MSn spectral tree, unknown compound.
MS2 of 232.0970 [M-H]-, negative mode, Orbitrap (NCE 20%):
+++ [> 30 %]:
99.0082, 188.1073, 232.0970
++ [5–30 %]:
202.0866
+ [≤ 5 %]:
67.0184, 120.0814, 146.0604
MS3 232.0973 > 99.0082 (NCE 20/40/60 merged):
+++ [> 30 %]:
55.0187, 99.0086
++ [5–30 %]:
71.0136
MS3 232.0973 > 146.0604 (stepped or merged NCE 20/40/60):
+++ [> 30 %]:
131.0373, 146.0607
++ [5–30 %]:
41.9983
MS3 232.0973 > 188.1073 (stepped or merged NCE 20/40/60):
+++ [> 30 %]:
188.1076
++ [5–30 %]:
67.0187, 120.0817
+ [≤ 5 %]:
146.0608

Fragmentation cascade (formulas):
C13H14NO3- -(C9H11N)-> C4H3O3-
C13H14NO3- -(C4H6O2)-> C9H8NO-
C13H14NO3- -(CO2)-> C12H14NO-
{"formula": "C13H15NO3", "smiles": "c1cccc(N2CC(C(=O)O)CC2=O)c1CC"}
